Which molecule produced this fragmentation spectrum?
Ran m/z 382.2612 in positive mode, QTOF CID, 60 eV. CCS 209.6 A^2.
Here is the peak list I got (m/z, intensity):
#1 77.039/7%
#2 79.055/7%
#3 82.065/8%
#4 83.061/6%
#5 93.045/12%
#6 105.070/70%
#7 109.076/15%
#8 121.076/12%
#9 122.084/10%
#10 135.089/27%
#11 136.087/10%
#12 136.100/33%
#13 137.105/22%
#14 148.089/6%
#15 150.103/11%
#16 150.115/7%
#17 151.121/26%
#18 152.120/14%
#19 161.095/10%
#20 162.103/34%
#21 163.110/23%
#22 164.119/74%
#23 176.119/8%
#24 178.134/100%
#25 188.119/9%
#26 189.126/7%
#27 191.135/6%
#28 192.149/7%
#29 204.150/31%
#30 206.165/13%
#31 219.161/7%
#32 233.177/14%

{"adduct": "[M+H]+", "neutral_mass": "381.2529", "precursor_ion": "C22H32N5O+", "fragments": "178.134 C10H16N3+; 164.119 C9H14N3+; 162.103 C9H12N3+; 136.100 C8H12N2+; 105.070 C8H9+", "formula": "C22H31N5O", "rdbe": "10", "groups": "amide; tertiary amine; aniline nitrogen; benzene ring; piperazine; pyrimidine", "smiles": "Cc1ccc(CNC(=O)CN2CCN(c3cc(C)nc(C(C)C)n3)CC2)cc1"}
